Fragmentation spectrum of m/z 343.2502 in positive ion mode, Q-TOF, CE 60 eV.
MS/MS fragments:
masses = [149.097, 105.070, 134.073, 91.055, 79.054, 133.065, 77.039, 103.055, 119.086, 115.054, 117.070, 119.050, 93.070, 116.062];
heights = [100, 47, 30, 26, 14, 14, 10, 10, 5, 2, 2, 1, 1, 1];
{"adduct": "[M+H]+", "neutral_mass": "342.2420", "precursor_ion": "C20H31N4O+", "fragments": "149.097 C10H13O+, 134.073 C7H8N3+, 105.070 C8H9+", "diagnostic_ions": "91.055 = benzyl/tropylium; 77.039 = phenyl", "formula": "C20H30N4O", "smiles": "COc1c(C)cc(CN2CCCC(Cn3nc(C)nc3C)C2)cc1C"}
